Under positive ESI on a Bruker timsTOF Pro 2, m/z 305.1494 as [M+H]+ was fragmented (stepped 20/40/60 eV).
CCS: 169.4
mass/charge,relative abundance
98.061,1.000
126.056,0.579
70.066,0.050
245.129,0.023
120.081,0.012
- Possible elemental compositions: C16H20N2O4 (-0.6 ppm), C11H23F3N2O2S (-3.6 ppm), C9H17F5N6 (-4.5 ppm), C8H21FN4O7 (+8.9 ppm); 31 CHNOPSFCl formulas within 10 ppm
- Formula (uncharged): C16H20N2O4
- Unsaturation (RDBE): 8
- Which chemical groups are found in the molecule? ester, amide, lactam, methoxy, benzene ring
- Structure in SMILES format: COC(=O)C(Cc1ccccc1)NC(=O)CN1CCCC1=O
